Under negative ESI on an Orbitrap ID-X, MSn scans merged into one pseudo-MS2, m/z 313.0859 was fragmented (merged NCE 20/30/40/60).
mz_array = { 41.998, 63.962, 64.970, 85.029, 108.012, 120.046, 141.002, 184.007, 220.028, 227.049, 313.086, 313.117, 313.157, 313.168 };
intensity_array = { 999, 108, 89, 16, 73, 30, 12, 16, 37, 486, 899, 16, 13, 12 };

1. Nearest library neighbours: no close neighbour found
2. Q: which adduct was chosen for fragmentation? [M-H]-
3. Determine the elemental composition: C13H18N2O5S
4. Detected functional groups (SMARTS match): carboxylic acid; amide; sulfonamide; benzene ring
5. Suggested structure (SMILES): CC(CNC(=O)c1cccc(S(=O)(=O)N(C)C)c1)C(=O)O
